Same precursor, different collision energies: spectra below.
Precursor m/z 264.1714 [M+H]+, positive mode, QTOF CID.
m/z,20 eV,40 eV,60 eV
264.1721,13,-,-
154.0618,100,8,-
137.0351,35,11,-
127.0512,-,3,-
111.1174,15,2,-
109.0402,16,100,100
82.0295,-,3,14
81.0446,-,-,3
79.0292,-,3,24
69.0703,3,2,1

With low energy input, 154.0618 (C6H8N3O2+) is the prominent product ion; with high energy input, 109.0402 (C5H5N2O+) is.
{"fragments": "154.0618 C6H8N3O2+; 137.0351 C6H5N2O2+; 111.1174 C8H15+; 109.0402 C5H5N2O+; 82.0295 C4H4NO+; 79.0292 C4H3N2+", "formula": "C14H21N3O2", "smiles": "COc1cncc(C(=O)NC2C(C)CCCC2C)n1"}
